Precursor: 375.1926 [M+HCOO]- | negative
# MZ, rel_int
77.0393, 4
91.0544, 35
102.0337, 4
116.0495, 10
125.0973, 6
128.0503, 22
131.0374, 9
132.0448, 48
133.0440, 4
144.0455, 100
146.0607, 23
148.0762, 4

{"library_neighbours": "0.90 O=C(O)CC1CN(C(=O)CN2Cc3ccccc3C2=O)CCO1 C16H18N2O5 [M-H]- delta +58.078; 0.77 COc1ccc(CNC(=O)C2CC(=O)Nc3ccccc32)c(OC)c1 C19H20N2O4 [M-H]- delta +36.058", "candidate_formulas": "C19H26N2O3 (+0.2 ppm), C14H29F3N2OS (-2.6 ppm), C13H28F2N2O5 (-6.8 ppm), C17H25F3N2O (+7.6 ppm); 25 CHNOPSFCl formulas within 10 ppm", "formula": "C19H26N2O3", "fragments": "146.0607 C9H8NO-, 144.0455 C9H6NO-, 132.0448 C8H6NO-, 131.0374 C8H5NO-, 128.0503 C9H6N-, 125.0973 C8H13O-, 116.0495 C8H6N-, 91.0544 C7H7-", "smiles": "CC(O)(CNC(=O)CN1Cc2ccccc2C1=O)C1CCCCC1", "instrument": "Bruker timsTOF Pro 2", "collision_energy": "60 eV", "ccs": "191.0"}
